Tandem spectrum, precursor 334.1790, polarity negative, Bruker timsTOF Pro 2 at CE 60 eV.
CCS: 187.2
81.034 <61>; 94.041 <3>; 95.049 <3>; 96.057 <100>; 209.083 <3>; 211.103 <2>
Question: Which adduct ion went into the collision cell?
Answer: [M-H]-
Question: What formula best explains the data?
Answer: C18H21N7
Question: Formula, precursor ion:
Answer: C18H20N7-
Question: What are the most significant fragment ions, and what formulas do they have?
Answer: 96.057 C4H6N3-; 94.041 C4H4N3-; 81.034 C3H3N3-
Question: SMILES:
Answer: CCc1nncn1CCNc1nc(-c2cccnc2)nc2c1CCC2
Question: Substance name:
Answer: N-[2-(3-ethyl-4H-1,2,4-triazol-4-yl)ethyl]-2-(pyridin-3-yl)-5H,6H,7H-cyclopenta[d]pyrimidin-4-amine
